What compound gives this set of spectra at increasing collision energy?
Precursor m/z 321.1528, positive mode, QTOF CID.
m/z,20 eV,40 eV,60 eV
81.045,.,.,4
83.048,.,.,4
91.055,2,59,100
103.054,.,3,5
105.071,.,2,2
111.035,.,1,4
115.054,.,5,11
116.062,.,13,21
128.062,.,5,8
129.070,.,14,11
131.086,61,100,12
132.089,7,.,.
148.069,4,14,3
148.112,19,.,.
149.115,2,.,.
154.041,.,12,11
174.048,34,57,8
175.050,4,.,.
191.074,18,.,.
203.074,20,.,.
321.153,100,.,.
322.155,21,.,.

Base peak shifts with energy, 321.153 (C16H19F2N4O+) first, then 91.055 (C7H7+) at the top of the ramp.
1. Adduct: [M+H]+
2. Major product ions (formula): 203.074 C7H9F2N4O+, 191.074 C6H9F2N4O+, 174.048 C6H6F2N3O+, 154.041 C6H5FN3O+, 148.112 C10H14N+, 148.069 C5H8F2N3+, 131.086 C10H11+, 129.070 C10H9+
3. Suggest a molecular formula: C16H18F2N4O
4. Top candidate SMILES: C1(CNC(=O)Nc2ccn(CC(F)F)n2)CC1c1ccccc1
